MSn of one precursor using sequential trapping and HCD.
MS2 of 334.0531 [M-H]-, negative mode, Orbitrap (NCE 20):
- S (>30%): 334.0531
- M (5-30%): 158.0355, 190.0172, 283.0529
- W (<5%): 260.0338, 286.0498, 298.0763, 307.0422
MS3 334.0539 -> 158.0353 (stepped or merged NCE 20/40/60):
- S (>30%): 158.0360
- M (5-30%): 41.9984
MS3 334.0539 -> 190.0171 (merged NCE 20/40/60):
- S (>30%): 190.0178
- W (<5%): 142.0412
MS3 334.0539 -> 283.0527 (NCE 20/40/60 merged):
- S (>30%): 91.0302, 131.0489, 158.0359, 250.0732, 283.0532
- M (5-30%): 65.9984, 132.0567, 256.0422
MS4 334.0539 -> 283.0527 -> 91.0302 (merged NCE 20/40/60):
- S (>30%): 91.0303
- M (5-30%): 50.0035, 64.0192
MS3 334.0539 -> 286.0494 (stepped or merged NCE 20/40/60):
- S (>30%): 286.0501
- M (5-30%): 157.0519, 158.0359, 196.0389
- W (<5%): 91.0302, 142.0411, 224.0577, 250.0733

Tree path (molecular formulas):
C14H13ClN5OS- -(CH4Cl)-> C13H9N5OS-
C14H13ClN5OS- -(CH4S)-> C13H9ClN5O-
{"formula": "C14H14ClN5OS", "smiles": "c1nn(-c2nc3ccccc3[nH]2)c(=O)c(Cl)c1NCCSC"}
